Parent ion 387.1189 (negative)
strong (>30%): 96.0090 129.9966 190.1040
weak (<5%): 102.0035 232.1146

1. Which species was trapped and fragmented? [M+HCOO]-
2. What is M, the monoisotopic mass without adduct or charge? 342.1214
3. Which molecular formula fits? C16H20F2N2O2S
4. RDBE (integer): 7
5. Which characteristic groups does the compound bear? amide; thioether; benzene ring; aryl fluoride
6. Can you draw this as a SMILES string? NC(=O)CSCC(=O)NCC1(c2c(F)cccc2F)CCCC1
7. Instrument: Bruker timsTOF Pro 2
8. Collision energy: 40 eV
9. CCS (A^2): 181.5
